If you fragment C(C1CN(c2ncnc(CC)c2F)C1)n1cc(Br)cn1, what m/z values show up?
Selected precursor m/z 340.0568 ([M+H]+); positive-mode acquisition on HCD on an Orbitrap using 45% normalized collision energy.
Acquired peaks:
Strong [over 30%]: m/z 154.0774
Medium [5 to 30%]: m/z 142.0774; 158.9552; 194.1089; 198.9866; 340.0568
Weak [up to 5%]: m/z 119.0602; 120.0680; 139.0665; 165.0696; 174.1026
